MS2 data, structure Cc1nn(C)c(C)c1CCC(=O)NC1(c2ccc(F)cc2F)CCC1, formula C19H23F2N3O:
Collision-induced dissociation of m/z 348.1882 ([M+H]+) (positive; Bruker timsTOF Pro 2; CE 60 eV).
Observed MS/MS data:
strong (>30%): 123.092 127.036 [C7H5F2+]
medium (5-30%): 119.030 139.036 [C8H5F2+] 156.063 [C8H8F2N+]
weak (<5%): 99.024 137.109 152.043 [C9H6F2+]
Ion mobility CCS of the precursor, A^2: 173.1
